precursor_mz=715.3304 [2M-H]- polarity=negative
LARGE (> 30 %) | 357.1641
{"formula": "C20H23FN2O3", "instrument": "Bruker timsTOF Pro 2", "collision_energy": "40 eV", "ccs": "265.1"}
